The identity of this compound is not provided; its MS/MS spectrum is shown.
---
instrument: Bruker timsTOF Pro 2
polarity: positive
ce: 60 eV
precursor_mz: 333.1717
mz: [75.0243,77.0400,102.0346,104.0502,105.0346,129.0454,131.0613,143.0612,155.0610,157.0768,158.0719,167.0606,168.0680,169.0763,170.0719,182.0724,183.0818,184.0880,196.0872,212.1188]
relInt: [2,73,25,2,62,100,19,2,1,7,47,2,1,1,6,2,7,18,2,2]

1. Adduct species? [M+H]+
2. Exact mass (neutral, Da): 332.1637
3. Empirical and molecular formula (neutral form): C20H20N4O
4. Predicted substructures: amide; aniline nitrogen; benzene ring; piperidine
5. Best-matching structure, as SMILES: O=C(NC1CCN(c2cnc3ccccc3n2)CC1)c1ccccc1
6. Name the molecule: N-[1-(quinoxalin-2-yl)piperidin-4-yl]benzamide
